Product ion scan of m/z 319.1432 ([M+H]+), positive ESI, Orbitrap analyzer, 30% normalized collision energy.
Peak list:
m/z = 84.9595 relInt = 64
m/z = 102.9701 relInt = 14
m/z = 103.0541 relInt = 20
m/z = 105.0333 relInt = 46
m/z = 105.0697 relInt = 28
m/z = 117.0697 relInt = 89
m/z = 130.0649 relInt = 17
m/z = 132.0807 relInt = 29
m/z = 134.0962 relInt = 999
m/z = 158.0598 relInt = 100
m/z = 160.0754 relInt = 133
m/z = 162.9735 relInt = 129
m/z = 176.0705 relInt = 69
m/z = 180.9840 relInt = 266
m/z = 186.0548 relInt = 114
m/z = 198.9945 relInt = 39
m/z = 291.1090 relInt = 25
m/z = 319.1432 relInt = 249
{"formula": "C20H18N2O2", "smiles": "O=C(Cc1cc(-c2ccccc2)on1)N1CCc2ccccc2C1"}
